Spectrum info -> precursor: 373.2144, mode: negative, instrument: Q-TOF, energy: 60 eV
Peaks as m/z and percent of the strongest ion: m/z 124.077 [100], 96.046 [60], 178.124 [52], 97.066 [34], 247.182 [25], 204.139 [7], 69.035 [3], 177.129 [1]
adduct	[M-H]-
formula	C21H30N2O4
smiles	O=C(N1CCN(C(=O)C2(C(=O)O)CCC2)CC1)C12CC3CC(CC(C3)C1)C2
